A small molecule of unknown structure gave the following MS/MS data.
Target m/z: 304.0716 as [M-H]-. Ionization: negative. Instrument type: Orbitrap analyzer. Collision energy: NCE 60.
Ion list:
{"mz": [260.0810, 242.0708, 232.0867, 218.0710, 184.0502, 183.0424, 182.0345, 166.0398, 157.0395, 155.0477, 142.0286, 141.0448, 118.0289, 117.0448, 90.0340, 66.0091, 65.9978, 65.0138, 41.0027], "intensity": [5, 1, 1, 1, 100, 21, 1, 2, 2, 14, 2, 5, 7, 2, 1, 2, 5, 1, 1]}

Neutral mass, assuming [M-H]-: 304.0716 + 1.0073 = 305.0789 Da.
Q: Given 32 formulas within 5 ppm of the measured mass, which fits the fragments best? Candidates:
C11H12N7O2P -0.4 ppm, 96%
C17H11N3O3 -3.8 ppm, 100%
C8H13FN7O3P -4.2 ppm, 100%
Tie-break: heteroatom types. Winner C17H11N3O3 (-3.8 ppm, RDBE 14); runner-up C8H13FN7O3P needs more element kinds.
The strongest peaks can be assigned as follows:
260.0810 C16H10N3O-, loss of carbon dioxide (CO2)
184.0502 C10H6N3O-, loss of C7H4O2
183.0424 C10H5N3O-, loss of C7H5O2
141.0448 C9H5N2-, loss of C8H5NO3
118.0289 C7H4NO-, loss of C10H6N2O2
Bond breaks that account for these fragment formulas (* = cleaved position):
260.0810 *c1cccc(Nc2ncnc3c2oc2ccccc23)c1
184.0502 *Nc1ncnc2c1oc1ccccc12
183.0424 *Nc1ncnc2c1oc1ccccc12
118.0289 *Nc1cccc(C(*)=O)c1
Assign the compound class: Benzenoids > Benzene and substituted derivatives > Benzoic acids and derivatives
Answer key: 3-([1]benzofuro[3,2-d]pyrimidin-4-ylamino)benzoic acid (C17H11N3O3); SMILES O=C(O)c1cccc(Nc2ncnc3c2oc2ccccc23)c1
